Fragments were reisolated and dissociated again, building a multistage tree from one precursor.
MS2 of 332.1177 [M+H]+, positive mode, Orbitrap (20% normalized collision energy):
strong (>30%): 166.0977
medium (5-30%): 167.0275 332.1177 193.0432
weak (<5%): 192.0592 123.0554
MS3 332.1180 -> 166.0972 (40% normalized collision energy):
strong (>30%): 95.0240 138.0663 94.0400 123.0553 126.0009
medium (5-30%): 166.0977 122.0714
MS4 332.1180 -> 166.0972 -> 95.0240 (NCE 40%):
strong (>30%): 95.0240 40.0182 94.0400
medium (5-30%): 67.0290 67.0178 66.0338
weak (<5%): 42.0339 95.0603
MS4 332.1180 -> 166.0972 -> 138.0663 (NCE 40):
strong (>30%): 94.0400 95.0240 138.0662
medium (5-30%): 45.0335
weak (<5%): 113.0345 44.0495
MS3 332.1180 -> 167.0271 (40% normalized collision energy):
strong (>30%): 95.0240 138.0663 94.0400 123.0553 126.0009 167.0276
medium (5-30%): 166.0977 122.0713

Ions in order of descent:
C15H18N5O2S+ -(C7H6N2OS)-> C8H12N3O+ -(C4H9N)-> C4H3N2O+
C15H18N5O2S+ -(C7H6N2OS)-> C8H12N3O+ -(C2H4)-> C6H8N3O+
C15H18N5O2S+ -(C8H11N3O)-> C7H7N2OS+
Formula	C15H17N5O2S
Smiles	CCn1nccc1C(=O)NCCn1c(C)nc2sccc2c1=O
